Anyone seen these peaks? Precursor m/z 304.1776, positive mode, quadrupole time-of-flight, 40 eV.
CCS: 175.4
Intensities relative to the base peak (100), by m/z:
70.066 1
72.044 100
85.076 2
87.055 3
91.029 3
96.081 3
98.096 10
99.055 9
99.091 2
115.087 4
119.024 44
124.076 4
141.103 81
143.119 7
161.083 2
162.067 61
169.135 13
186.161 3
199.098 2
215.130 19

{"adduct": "[M+H]+", "candidate_formulas": "C15H21N5O2 (+2.6 ppm), C14H26ClN3O2 (-3.4 ppm), C9H23F2N5O4 (-4.9 ppm); 14 CHNOPSFCl formulas within 10 ppm", "formula": "C15H21N5O2", "fragments": "162.067 C8H8N3O+, 141.103 C7H13N2O+, 72.044 C3H6NO+", "smiles": "CN(C)C(=O)N1CCN(C(=O)c2cc(C#N)c[nH]2)C(C)(C)C1"}
